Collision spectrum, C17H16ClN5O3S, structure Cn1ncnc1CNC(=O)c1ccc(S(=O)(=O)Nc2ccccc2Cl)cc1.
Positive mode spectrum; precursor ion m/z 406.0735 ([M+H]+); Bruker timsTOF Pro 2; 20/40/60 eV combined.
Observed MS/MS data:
strong (>30%): 167.0738 230.0373 293.9992 [C13H9ClNO3S+] 406.0742 [C17H17ClN5O3S+]
medium (5-30%): 96.0562 [C4H6N3+] 104.0261 127.0189 166.0657 195.0684 201.0348 202.0423 216.1010
weak (<5%): 76.0313 [C6H4+] 121.0292 388.0630 [C17H15ClN5O2S+]
